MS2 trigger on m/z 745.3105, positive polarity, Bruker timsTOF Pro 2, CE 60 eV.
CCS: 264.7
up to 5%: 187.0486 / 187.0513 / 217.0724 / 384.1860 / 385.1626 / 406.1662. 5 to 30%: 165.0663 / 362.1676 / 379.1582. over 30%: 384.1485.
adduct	[2M+Na]+
formula	C19H21F2N3O2
smiles	COc1ccc(NC(=O)N2CCCC(c3cc(F)ccc3F)C2)c(C)n1
